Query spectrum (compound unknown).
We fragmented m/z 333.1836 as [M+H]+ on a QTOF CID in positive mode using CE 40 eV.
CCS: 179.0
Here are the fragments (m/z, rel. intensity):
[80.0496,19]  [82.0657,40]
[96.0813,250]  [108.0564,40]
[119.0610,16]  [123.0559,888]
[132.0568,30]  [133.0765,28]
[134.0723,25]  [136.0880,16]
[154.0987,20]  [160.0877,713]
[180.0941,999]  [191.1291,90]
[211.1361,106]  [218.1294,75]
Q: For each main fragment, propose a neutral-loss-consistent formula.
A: 218.1294 C12H16N3O+, 211.1361 C10H16FN4+, 191.1291 C10H15N4+, 180.0941 C9H11FN3+, 123.0559 C6H7N2O+, 96.0813 C6H10N+, 82.0657 C5H8N+
Q: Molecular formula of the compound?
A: C16H21FN6O
Q: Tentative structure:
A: CCc1cc(C(=O)N(C)CC2CC(F)CN2c2ccncn2)[nH]n1
